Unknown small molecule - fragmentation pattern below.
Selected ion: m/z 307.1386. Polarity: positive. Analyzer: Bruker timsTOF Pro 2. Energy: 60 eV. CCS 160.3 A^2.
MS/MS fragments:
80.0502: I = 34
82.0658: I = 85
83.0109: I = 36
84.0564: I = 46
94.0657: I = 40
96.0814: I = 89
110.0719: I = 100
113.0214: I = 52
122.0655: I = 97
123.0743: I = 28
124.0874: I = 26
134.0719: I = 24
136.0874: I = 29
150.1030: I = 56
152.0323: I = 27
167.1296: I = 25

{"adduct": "[M+H]+", "formula": "C12H17F3N4O2", "smiles": "Cn1cnnc1C1CCN(C(=O)COCC(F)(F)F)CC1"}
